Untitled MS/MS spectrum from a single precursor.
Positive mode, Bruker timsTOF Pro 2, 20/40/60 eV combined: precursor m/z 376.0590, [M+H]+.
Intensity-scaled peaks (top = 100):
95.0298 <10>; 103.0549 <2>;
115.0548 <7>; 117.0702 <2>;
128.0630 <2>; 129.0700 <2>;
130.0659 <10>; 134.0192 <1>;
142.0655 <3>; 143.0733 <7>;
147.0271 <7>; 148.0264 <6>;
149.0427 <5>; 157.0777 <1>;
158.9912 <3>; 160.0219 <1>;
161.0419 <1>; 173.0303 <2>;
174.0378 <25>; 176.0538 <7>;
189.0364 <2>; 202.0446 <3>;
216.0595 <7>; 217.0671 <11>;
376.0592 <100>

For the [M+H]+ case the neutral comes to 376.0590 - 1.0073 = 375.0517 Da.
Formula: C17H14FN3O2S2, +1.5 ppm, RDBE 12 (one of 161 candidates at 10 ppm).
Fragment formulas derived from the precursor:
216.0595 C11H10N3S+, loss of C6H5FO2S
95.0298 C6H4F+, loss of C11H11N3O2S2
We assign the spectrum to 4-fluoro-N-[5-(1-phenylcyclopropyl)-1,3,4-thiadiazol-2-yl]benzene-1-sulfonamide, formula C17H14FN3O2S2, SMILES O=S(=O)(Nc1nnc(C2(c3ccccc3)CC2)s1)c1ccc(F)cc1.
